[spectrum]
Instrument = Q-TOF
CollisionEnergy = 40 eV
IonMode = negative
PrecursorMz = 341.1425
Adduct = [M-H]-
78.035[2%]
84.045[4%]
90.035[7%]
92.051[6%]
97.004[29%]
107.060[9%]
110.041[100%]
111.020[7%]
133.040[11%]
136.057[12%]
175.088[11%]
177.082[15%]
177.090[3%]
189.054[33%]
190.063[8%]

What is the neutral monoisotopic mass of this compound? 342.1492. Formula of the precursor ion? C18H18FN4O2-. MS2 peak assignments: 189.054 C9H7N3O2-, 177.082 C10H10FN2-, 136.057 C8H7FN-, 110.041 C6H5FN-, 97.004 C3HN2O2-. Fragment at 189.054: C9H7N3O2-. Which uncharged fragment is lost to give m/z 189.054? C9H11FN. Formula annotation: C18H19FN4O2. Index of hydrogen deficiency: 11. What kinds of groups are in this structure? lactam; urea; benzene ring; pyridine; aryl fluoride. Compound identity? 3-[1-(3-fluorophenyl)-2-oxopiperidin-3-yl]-1-[(pyridin-2-yl)methyl]urea. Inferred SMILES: O=C(NCc1ccccn1)NC1CCCN(c2cccc(F)c2)C1=O.
